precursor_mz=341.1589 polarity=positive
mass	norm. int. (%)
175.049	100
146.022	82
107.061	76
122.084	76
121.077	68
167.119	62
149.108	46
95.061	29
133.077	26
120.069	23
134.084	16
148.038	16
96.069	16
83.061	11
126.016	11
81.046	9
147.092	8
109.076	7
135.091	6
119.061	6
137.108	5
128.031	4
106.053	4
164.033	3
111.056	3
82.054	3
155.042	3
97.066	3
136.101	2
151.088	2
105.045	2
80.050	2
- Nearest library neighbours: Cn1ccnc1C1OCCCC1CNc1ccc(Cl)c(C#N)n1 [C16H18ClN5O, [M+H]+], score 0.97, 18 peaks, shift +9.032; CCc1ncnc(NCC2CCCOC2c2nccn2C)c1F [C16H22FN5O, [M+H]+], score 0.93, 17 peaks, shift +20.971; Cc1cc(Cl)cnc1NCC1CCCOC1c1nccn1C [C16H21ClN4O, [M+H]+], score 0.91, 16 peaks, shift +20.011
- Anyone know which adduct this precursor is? [M+H]+
- Neutral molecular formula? C16H19F3N4O
- Key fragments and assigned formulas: 175.049 C7H6F3N2+, 146.022 C6H3F3N+, 107.061 C6H7N2+
- Give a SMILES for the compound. Cn1ccnc1C1OCCCC1CNc1ccc(C(F)(F)F)cn1
- Can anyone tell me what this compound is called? N-{[(2R,3S)-2-(1-methyl-1H-imidazol-2-yl)oxan-3-yl]methyl}-5-(trifluoromethyl)pyridin-2-amine
- MS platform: Bruker timsTOF Pro 2
- Energy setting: 60 eV
- Collision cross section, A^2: 174.7
